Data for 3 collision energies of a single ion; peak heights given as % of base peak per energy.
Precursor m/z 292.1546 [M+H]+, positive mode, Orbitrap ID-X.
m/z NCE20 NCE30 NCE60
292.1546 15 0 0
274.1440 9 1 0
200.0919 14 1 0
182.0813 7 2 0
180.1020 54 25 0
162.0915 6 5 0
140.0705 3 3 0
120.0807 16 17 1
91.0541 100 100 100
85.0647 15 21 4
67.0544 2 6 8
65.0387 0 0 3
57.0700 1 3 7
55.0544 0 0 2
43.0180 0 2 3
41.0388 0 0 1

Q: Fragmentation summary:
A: 200.0919 C9H14NO4+, 180.1020 C10H14NO2+, 120.0807 C8H10N+, 91.0541 C7H7+, 85.0647 C5H9O+
Q: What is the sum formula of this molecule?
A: C16H21NO4
Q: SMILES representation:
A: O=C(O)CCN(Cc1ccccc1)C(=O)C1CCOCC1
